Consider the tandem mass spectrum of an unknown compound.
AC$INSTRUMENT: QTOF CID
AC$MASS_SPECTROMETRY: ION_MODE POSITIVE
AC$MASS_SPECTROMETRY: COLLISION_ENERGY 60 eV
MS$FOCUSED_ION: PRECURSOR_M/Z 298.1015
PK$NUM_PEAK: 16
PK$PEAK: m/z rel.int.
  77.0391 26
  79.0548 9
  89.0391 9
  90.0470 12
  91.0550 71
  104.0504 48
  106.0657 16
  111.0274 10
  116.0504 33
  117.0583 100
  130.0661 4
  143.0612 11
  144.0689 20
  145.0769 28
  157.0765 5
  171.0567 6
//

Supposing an [M+H]+ ion, M works out to 298.1015 - 1.0073 = 297.0942 Da.
Entry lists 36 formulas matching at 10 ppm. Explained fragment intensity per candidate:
C13H16FN3O2S -1.7 ppm, 100%
C16H15N3OS +2.2 ppm, 100%
C8H11F4N7O -6.4 ppm, 100%
C9H12FN9S +7.3 ppm, 100%
Tied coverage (C16H15N3OS / C8H11F4N7O). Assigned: C16H15N3OS | +2.2 ppm | RDBE 11
Taking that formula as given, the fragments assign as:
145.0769 C9H9N2+, loss of C7H7NOS
144.0689 C9H8N2+, loss of C7H8NOS
143.0612 C9H7N2+, loss of C7H9NOS
111.0274 C6H7S+, loss of C10H9N3O
77.0391 C6H5+, loss of C10H11N3OS; phenyl
Compound: O=C(NCCc1cccs1)c1cncn1-c1ccccc1; Formula: C16H15N3OS
